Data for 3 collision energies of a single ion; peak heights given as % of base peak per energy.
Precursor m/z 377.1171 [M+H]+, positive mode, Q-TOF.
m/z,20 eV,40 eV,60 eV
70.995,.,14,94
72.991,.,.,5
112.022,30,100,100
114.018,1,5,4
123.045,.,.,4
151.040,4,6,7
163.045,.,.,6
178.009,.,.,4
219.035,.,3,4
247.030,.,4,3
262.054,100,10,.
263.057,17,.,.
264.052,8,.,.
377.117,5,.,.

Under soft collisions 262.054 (C13H12NO3S+) leads; under hard collisions 112.022 (C5H6NS+) leads.
fragments: 262.054 C13H12NO3S+; 112.022 C5H6NS+
formula: C18H20N2O5S
smiles: c1c(C(=O)N2CCCC2C(=O)O)ccc(OCc2csc(C)n2)c1OC
name: (2R)-1-{3-methoxy-4-[(2-methyl-1,3-thiazol-4-yl)methoxy]benzoyl}pyrrolidine-2-carboxylic acid
